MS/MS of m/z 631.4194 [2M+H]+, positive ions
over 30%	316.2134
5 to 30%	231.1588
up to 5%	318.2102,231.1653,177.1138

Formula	C17H25N5O
Fragments	316.2134 C17H26N5O+; 231.1588 C13H19N4+
Smiles	O=C1CCCN1C1CCCN(c2cc(NC3CC3)ncn2)CC1
Name	1-{1-[6-(cyclopropylamino)pyrimidin-4-yl]azepan-4-yl}pyrrolidin-2-one
Instrument	Bruker timsTOF Pro 2
Collision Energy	20/40/60 eV combined
Ccs	247.3
